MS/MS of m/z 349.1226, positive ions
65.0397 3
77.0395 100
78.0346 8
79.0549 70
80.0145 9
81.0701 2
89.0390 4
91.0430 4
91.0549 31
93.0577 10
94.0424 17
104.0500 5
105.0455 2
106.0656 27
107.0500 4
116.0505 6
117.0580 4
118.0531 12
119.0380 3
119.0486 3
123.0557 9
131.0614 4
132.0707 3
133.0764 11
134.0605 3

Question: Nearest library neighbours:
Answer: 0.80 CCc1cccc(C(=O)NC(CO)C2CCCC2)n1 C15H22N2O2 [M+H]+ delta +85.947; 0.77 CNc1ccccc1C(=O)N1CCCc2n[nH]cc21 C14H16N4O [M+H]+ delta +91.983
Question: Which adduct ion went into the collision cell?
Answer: [M+H]+
Question: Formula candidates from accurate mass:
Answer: C17H20N2O4S (+2.7 ppm), C14H18F2N2O6 (+5.8 ppm), C14H22Cl2N4O2 (+9.6 ppm); 95 CHNOPSFCl formulas within 10 ppm
Question: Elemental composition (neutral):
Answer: C17H20N2O4S
Question: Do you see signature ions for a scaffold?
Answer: 77.0395 = phenyl
Question: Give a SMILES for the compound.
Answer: CS(=O)(=O)c1ccc(OCCNC(=O)C2(C#N)CC3(CC3)C2)cc1
Question: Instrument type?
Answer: Bruker timsTOF Pro 2
Question: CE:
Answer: 60 eV
Question: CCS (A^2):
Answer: 177.2
